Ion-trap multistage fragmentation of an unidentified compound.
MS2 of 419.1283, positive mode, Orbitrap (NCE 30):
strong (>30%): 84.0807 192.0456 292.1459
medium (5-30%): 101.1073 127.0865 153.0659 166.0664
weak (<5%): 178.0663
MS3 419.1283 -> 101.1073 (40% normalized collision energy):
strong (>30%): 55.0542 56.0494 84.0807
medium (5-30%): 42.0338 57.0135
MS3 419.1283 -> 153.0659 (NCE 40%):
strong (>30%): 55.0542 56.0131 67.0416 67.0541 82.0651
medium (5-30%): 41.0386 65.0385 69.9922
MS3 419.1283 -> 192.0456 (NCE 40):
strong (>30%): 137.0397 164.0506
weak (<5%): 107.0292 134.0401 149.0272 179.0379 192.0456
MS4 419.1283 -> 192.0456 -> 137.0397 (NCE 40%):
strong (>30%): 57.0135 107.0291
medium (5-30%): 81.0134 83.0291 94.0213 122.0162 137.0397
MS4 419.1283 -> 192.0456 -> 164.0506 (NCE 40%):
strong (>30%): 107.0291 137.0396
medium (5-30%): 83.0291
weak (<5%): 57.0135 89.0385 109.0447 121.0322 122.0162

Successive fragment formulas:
C20H21ClFN4O3+ -(C15H8ClFN2O3)-> C5H13N2+
C20H21ClFN4O3+ -(C13H12ClFN2O)-> C7H9N2O2+
C20H21ClFN4O3+ -(C10H14ClN3O)-> C10H7FNO2+ -(C2HNO)-> C8H6FO+
C20H21ClFN4O3+ -(C10H14ClN3O)-> C10H7FNO2+ -(CO)-> C9H7FNO+
Ion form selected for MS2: [M+H]+
Elemental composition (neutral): C20H20ClFN4O3
Molecular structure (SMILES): COc1ccc(F)c2[nH]c(C(=O)NC3CCN(C(=O)c4cc(Cl)c[nH]4)CC3)cc12
Which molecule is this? N-[1-(4-chloro-1H-pyrrole-2-carbonyl)piperidin-4-yl]-7-fluoro-4-methoxy-1H-indole-2-carboxamide
